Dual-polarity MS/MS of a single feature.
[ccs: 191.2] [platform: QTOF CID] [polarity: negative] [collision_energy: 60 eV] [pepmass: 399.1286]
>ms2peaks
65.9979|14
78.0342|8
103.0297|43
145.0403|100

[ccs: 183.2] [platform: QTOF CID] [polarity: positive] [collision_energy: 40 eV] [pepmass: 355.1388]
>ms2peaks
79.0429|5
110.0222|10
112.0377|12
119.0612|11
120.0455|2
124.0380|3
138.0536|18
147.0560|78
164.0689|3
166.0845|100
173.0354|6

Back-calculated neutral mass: 354.1304 from 399.1286 as [M+HCOO]-, 354.1315 from 355.1388 as [M+H]+.
{"formula": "C16H17F3N4O2", "fragments": "from the [M+HCOO]- precursor, 145.0403 C8H5N2O-; 103.0297 C6H3N2-; 78.0342 C5H4N-; 65.9979 C3NO-", "smiles": "O=C(NC1CCN(CC(F)(F)F)CC1)c1cc(-c2ccncc2)on1"}
